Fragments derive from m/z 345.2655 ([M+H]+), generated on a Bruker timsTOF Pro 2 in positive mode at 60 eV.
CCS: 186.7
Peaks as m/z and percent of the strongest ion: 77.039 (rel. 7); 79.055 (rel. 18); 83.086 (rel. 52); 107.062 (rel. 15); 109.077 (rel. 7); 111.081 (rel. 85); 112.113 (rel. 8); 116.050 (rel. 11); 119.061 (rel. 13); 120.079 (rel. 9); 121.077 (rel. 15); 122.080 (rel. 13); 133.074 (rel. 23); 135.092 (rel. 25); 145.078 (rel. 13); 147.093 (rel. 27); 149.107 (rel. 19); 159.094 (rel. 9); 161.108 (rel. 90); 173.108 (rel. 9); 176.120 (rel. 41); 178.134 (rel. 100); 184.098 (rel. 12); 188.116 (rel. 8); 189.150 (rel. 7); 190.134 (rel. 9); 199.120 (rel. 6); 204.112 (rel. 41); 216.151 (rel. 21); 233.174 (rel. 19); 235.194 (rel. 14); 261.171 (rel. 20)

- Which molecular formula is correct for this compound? C20H32N4O
- Present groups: amide, secondary amine, piperidine, pyrazole
- Best-matching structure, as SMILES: CCCC1(C(=O)N2CCC(c3cc(C4CCNCC4)n[nH]3)CC2)CC1
